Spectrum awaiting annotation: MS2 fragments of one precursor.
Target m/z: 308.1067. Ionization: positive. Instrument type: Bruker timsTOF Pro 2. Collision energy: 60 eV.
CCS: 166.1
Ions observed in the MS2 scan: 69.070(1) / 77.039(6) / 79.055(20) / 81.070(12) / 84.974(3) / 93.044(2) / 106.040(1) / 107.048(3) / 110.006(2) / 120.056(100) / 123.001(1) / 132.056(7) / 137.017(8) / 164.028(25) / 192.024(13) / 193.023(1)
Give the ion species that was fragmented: [M+H]+
What's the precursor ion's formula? C14H18N3O3S+
Main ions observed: 192.024 C8H6N3OS+, 164.028 C7H6N3S+, 81.070 C6H9+, 79.055 C6H7+, 77.039 C6H5+
What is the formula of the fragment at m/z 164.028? C7H6N3S+
Anyone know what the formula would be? C14H17N3O3S
Functional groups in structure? ester, pyrazole, thiazole
Inferred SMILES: Cn1cc(-c2nc(C(=O)OCC3CCCOC3)cs2)cn1
